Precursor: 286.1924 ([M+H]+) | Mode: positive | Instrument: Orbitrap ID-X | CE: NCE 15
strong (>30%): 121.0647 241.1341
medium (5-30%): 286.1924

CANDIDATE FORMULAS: C14H24FN3O2 (-0.5 ppm), C9H25ClFN7 (+2.5 ppm), C17H23N3O (+3.5 ppm), C11H25F2N3O3 (-4.5 ppm), C7H21F2N9O (+4.9 ppm); 8 CHNOPSFCl formulas within 5 ppm
FORMULA: C17H23N3O
FRAGMENTS: 241.1341 C15H17N2O+; 121.0647 C8H9O+
NEUTRAL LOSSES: C2H7N (dimethylamine or ethylamine) to 241.1341
RDBE: 8
CLASS: Benzenoids > Benzene and substituted derivatives > Benzylamines
SMILES: COc1ccc(CN(CCN(C)C)c2ccccn2)cc1
NAME: Mepyramine
